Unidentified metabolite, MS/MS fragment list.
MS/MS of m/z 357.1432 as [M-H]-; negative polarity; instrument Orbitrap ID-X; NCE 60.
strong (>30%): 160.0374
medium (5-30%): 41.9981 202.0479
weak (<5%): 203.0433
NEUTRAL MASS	358.1504
PRECURSOR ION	C17H20F3N2O3-
FRAGMENTS	160.0374 C7H5F3N-, 41.9981 CNO-
DIAGNOSTIC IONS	41.9981 = cyanate
FORMULA	C17H21F3N2O3
RDBE	7
GROUPS	amide; alcohol; benzene ring; trifluoromethyl
SMILES	FC(F)(F)c1cc(NC(C)=O)cc(C(=O)NC2CCC(CO)CC2)c1
